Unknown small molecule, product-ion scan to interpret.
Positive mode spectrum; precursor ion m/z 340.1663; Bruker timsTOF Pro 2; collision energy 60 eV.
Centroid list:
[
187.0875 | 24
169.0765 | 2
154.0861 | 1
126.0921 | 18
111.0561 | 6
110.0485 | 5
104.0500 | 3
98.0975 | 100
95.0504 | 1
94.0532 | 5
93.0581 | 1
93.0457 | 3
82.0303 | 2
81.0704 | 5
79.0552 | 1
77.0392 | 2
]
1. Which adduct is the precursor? [M+H]+
2. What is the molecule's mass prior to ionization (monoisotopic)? 339.1583
3. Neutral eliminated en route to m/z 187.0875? C8H11NO2
4. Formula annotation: C19H21N3O3
5. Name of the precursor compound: 2-(2-oxoazepan-1-yl)-N-(4-phenoxypyridin-3-yl)acetamide
6. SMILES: O=C(CN1CCCCCC1=O)Nc1cnccc1Oc1ccccc1
